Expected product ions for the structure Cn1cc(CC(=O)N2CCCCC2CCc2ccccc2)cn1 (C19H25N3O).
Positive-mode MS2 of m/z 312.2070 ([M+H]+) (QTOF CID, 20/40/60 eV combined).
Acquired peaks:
312.208: 1000 <C19H26N3O+> | 95.061: 485 <C5H7N2+> | 91.055: 321 <C7H7+> | 190.160: 170 <C13H20N+> | 123.056: 167 <C6H7N2O+> | 131.087: 82 <C10H11+> | 117.071: 72 <C9H9+> | 115.055: 26 <C9H7+>
Ion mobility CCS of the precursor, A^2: 174.2
